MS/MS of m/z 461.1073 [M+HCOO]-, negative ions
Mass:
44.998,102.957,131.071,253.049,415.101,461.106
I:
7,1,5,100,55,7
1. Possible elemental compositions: C12H25ClF3N2O6P (0.0 ppm), C20H23F3O2S2 (-0.1 ppm), C21H20O9 (-3.9 ppm); 117 CHNOPSFCl formulas within 5 ppm
2. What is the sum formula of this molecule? C21H20O9
3. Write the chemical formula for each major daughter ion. 415.101 C21H19O9-, 253.049 C15H9O4-, 44.998 CHO2-
4. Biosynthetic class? Shikimates and Phenylpropanoids; Isoflavonoids
5. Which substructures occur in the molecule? phenol, alcohol, glycoside, benzene ring
6. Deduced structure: O=c1c(-c2ccc(O)cc2)coc2cc(OC3OC(CO)C(O)C(O)C3O)ccc12
7. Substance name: Daidzin
8. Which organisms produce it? Glycine max, Pueraria montana and 27 more
9. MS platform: Orbitrap ID-X
10. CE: NCE 15%
